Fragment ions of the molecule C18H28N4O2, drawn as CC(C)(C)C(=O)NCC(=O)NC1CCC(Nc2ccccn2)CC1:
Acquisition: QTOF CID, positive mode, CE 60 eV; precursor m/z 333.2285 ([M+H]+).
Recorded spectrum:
MZ = 95.0610 81.0708 78.0347 79.0551 133.0767 98.0974 119.0614 175.1237 77.0395 107.0608
rel. int. = 100 83 46 35 16 16 11 10 8 5
